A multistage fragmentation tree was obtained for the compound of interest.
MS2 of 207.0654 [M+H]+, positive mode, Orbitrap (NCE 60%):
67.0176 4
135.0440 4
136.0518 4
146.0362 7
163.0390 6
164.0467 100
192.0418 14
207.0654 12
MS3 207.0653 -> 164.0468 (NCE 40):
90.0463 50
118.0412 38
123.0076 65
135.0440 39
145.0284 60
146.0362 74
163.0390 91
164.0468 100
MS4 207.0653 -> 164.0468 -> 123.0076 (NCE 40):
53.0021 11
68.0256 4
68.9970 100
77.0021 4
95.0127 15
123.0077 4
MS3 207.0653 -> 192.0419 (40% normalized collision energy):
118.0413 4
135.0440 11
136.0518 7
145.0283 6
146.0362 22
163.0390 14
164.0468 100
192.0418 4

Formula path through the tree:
C11H11O4+ -(C2H3O)-> C9H8O3+ -(C3H5)-> C6H3O3+
C11H11O4+ -(CH3)-> C10H8O4+
Formula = C11H10O4
Class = Organoheterocyclic compounds > Benzopyrans
Np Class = Polyketides / Chromanes / Chromones
Smiles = COc1cc(O)c2c(=O)cc(C)oc2c1
Name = Eugenin
Reported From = Syzygium aromaticum, Harrisonia perforata and others
